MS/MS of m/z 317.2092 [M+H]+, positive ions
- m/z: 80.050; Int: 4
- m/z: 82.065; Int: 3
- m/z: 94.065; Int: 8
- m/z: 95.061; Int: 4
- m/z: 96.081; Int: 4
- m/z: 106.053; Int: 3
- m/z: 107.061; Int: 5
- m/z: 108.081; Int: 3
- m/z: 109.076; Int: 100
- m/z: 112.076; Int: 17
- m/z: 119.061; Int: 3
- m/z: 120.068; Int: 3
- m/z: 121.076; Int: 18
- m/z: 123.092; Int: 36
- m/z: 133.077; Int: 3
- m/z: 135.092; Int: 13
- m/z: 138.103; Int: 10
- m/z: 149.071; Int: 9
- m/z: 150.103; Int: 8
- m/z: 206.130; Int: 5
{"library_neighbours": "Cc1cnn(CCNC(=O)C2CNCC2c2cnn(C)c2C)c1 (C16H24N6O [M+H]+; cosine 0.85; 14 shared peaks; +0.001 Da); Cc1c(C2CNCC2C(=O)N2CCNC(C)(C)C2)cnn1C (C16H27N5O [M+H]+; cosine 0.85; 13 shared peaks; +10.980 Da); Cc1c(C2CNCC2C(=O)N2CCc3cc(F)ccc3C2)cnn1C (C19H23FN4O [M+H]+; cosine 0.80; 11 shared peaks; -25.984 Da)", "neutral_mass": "316.2012", "candidate_formulas": "C16H24N6O (+2.4 ppm), C15H29ClN4O (-3.4 ppm), C21H26F2 (+5.3 ppm), C11H24F4N6 (+6.5 ppm); 17 CHNOPSFCl formulas within 10 ppm", "formula": "C16H24N6O", "fragments": "123.092 C7H11N2+, 121.076 C7H9N2+, 109.076 C6H9N2+", "smiles": "Cc1c(C2CNCC2C(=O)N(C)CCn2cccn2)cnn1C", "instrument": "Bruker timsTOF Pro 2", "collision_energy": "60 eV", "ccs": "174.9"}
